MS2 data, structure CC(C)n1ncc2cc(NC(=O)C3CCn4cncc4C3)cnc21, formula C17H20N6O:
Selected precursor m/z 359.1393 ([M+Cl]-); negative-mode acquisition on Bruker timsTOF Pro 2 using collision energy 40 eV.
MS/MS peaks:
strong (>30%): 323.161 [C17H19N6O-] 175.099 [C9H11N4-]
medium (5-30%): 132.045 [C8H6NO-] 147.058 159.031 [C7H3N4O-]
Collision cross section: 272.5
